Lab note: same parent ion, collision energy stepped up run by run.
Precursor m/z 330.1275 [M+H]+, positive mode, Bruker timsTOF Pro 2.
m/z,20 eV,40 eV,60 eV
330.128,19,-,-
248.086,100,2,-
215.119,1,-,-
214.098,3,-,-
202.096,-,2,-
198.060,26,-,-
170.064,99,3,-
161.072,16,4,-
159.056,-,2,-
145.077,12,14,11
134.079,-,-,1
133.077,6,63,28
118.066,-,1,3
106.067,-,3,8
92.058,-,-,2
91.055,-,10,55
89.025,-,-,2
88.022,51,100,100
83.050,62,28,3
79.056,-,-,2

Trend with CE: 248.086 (C12H14N3OS+) dominant early, 88.022 (C3H6NS+) dominant late.
fragments	248.086 C12H14N3OS+, 170.064 C8H12NOS+, 161.072 C9H9N2O+, 145.077 C9H9N2+, 133.077 C8H9N2+, 91.055 C7H7+, 88.022 C3H6NS+, 83.050 C5H7O+
formula	C17H19N3O2S
smiles	c1(-c2noc(C3CSCN3C(=O)C3CCC3)n2)ccc(C)cc1
